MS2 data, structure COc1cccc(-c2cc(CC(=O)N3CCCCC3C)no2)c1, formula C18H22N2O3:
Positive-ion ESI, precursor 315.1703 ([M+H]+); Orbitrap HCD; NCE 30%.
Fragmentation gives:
55.0541:17[C4H7+] 83.0853:16[C6H11+] 98.0962:6[C6H12N+] 100.1119:100[C6H14N+] 126.0911:23[C7H12NO+] 133.0647:2 135.0440:5 160.0756:3[C10H10NO+] 188.0706:16[C11H10NO2+] 206.0812:9 215.0817:8[C12H11N2O2+] 216.0657:43[C12H10NO3+] 233.0923:11[C12H13N2O3+] 245.0921:12[C13H13N2O3+] 297.1601:3[C18H21N2O2+] 315.1703:74[C18H23N2O3+]
